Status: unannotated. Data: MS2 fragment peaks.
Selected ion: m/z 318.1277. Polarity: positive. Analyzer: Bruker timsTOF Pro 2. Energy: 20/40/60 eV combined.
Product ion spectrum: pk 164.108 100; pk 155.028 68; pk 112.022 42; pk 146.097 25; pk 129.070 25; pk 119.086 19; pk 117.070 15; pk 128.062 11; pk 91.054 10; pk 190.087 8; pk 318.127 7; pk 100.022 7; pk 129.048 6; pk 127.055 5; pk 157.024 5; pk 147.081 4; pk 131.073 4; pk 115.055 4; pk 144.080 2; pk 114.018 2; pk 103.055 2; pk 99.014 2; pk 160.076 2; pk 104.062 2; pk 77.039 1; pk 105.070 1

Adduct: [M+H]+
Neutral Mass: 317.1198
Precursor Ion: C16H20N3O2S+
Formula: C16H19N3O2S
Smiles: O=C(NCCc1nccs1)N1CCc2ccccc2C1CO
